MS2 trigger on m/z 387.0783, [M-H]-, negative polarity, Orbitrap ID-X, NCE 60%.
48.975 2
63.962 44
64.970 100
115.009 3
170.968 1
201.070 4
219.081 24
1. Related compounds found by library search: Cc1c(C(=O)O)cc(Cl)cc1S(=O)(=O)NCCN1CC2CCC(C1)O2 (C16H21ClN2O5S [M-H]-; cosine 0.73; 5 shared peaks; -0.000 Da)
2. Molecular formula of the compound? C16H21ClN2O5S
3. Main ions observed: 219.081 C8H15N2O3S-; 64.970 HO2S-; 63.962 O2S-
4. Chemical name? 3-chloro-4-methyl-5-({[1-(morpholin-4-yl)cyclopropyl]methyl}sulfamoyl)benzoic acid
5. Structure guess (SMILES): Cc1c(Cl)cc(C(=O)O)cc1S(=O)(=O)NCC1(N2CCOCC2)CC1
